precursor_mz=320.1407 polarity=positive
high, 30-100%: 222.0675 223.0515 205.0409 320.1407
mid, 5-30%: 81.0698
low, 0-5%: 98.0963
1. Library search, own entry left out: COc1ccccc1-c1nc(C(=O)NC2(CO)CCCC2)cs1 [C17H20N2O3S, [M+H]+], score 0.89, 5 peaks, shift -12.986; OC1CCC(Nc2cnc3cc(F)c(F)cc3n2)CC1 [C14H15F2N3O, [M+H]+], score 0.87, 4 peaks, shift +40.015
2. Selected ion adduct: [M+H]+
3. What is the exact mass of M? 319.1332
4. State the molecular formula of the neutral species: C16H18FN3O3
5. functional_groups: amide, alcohol, benzene ring, pyrazole, aryl fluoride
6. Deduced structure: O=C(NC1CCC(O)CC1)c1nn(-c2ccccc2F)cc1O
7. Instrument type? Orbitrap ID-X
8. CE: NCE 20
